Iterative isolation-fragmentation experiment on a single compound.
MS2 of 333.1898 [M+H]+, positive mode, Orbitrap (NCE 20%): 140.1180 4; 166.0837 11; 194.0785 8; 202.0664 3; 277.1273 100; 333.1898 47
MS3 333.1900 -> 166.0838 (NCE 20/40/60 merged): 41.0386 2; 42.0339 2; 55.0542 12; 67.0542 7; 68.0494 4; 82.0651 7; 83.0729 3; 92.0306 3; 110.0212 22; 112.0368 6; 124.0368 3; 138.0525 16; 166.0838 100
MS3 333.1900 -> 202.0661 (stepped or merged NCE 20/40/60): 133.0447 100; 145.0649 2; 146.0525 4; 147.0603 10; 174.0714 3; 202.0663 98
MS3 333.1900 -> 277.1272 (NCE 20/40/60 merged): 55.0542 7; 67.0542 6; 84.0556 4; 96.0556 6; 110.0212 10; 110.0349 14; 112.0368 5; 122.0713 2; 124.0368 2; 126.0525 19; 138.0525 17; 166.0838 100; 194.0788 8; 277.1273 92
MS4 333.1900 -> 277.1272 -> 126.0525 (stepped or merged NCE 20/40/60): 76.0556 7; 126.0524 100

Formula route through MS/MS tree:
C15H24F3N4O+ -(C8H13N3O)-> C7H11F3N+
C15H24F3N4O+ -(C4H8)-> C11H16F3N4O+ -(C7H9N3O)-> C4H7F3N+
Predicted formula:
C15H23F3N4O
Structure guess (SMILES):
CC(C)(C)n1cc(NC(=O)C2CCCN(CC(F)(F)F)C2)cn1
